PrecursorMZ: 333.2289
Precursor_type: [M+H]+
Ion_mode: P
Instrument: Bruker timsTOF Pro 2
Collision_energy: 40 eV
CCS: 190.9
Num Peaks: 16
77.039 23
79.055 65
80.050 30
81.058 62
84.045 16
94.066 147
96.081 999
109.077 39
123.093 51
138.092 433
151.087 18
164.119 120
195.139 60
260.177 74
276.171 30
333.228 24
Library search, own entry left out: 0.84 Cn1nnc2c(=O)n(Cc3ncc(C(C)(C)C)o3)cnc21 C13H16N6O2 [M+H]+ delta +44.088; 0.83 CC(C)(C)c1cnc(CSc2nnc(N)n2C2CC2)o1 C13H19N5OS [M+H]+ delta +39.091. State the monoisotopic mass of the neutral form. 332.2212. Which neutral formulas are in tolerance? C18H28N4O2 (+1.2 ppm), C18H36OS2 (+2.6 ppm), C16H33N2O3P (-3.8 ppm), C13H26F2N8 (-9.7 ppm); 15 CHNOPSFCl formulas within 10 ppm. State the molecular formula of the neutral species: C18H28N4O2. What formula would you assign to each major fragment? 138.092 C8H12NO+; 96.081 C6H10N+; 94.066 C6H8N+. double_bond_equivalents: 7. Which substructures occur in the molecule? tertiary amine, morpholine, pyrazole. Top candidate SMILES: Cc1nn(Cc2ncc(C(C)(C)C)o2)c(C)c1C1COCCN1C.
